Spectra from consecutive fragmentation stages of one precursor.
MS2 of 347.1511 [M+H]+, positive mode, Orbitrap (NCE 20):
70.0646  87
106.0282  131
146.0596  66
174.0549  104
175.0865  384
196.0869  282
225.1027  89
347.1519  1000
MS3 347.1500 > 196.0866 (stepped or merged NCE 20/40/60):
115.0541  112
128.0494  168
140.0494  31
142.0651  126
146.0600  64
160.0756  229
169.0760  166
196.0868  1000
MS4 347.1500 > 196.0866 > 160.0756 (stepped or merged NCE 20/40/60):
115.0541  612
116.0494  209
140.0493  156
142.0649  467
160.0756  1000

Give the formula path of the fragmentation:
C20H19N4O2+ -(C8H9NO2)-> C12H10N3+
{"formula": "C20H18N4O2", "smiles": "O=C(NC1CCN(C(=O)c2ccncc2)C1)c1ccc2ccccc2n1"}
